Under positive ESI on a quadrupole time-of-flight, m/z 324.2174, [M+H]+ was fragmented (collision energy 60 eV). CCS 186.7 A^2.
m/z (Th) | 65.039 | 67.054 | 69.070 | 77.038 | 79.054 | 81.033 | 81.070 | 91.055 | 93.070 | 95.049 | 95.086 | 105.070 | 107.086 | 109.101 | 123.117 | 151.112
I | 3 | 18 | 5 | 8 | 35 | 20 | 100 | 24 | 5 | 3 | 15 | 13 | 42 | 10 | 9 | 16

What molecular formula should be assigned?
C18H29NO4
Formula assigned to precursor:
C18H30NO4+
Annotated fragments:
107.086 C8H11+; 81.070 C6H9+; 79.054 C6H7+
Elucidated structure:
CC1(C)CCC(=CC(=O)NCC(C(=O)O)C2CCOCC2)CC1
